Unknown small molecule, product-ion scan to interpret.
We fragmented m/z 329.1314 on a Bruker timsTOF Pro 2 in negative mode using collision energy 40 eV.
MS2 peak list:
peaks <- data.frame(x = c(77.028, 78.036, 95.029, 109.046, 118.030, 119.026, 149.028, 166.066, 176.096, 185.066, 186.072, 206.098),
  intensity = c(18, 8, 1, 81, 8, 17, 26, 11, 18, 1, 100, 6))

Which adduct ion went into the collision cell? [M-H]-
Propose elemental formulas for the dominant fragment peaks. 149.028 C8H4FNO-; 109.046 C7H6F-; 77.028 C5H3N-
What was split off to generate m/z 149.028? C10H14NO2
Candidate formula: C18H19FN2O3
Anyone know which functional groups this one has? carboxylic acid; amide; benzene ring; pyridine; aryl fluoride
Annotation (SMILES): CC(C)CN(Cc1ccccc1F)C(=O)c1cc(C(=O)O)ccn1
Structure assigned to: 2-{[(2-fluorophenyl)methyl](2-methylpropyl)carbamoyl}pyridine-4-carboxylic acid
